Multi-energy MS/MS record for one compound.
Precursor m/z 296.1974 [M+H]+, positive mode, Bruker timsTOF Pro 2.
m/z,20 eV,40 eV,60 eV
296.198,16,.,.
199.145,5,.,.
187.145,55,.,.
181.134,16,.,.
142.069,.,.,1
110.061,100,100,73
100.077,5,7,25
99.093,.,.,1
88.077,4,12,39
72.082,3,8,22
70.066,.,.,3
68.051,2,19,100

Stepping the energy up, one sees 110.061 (C6H8NO+) lose its lead to 68.051 (C4H6N+).
- MS2 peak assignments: 187.145 C9H19N2O2+, 181.134 C10H17N2O+, 110.061 C6H8NO+, 100.077 C5H10NO+, 88.077 C4H10NO+, 72.082 C4H10N+, 68.051 C4H6N+
- Predicted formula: C15H25N3O3
- Top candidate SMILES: Cc1noc(C)c1CNC(C(=O)N1CCOCC1)C(C)C
